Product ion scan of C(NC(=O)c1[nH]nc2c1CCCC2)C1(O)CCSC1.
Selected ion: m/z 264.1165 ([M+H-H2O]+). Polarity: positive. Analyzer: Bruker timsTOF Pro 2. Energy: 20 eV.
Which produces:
m/z = 99.0265 149.0716 166.0983 178.0980 264.1163
height = 100 73 8 53 68
